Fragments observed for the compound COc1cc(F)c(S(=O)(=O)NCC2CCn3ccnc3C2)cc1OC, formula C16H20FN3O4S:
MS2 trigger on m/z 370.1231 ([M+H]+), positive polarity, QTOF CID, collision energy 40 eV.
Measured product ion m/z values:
83.0615|0.07 <C4H7N2+>
121.0769|0.57
135.0926|0.09
140.0276|0.03 <C5H6N3S+>
150.1036|0.07
152.1190|0.17
155.0510|0.21 <C8H8FO2+>
171.0460|0.14
203.0178|0.06 <C8H8FO3S+>
214.0655|0.03
325.0897|0.04
326.0977|0.15 <C14H17FN3O3S+>
354.0935|0.78 <C15H17FN3O4S+>
370.1246|1.00 <C16H21FN3O4S+>
